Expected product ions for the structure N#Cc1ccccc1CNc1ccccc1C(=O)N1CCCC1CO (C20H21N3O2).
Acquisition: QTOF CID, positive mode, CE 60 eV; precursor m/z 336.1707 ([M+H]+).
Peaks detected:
-----
77.0387 (0.16) [C6H5+]
116.0499 (0.14) [C8H6N+]
129.0453 (0.04) [C8H5N2+]
130.0291 (0.05) [C8H4NO+]
179.0732 (0.07) [C13H9N+]
180.0810 (0.08) [C13H10N+]
190.0664 (0.09) [C14H8N+]
192.0772 (0.07)
193.0893 (0.19) [C14H11N+]
205.0769 (0.13) [C14H9N2+]
206.0844 (0.28) [C14H10N2+]
207.0919 (0.23) [C14H11N2+]
218.0842 (0.05) [C15H10N2+]
233.0709 (0.06) [C15H9N2O+]
234.0797 (0.46) [C15H10N2O+]
235.0874 (1.00) [C15H11N2O+]
-----
CCS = 174.5
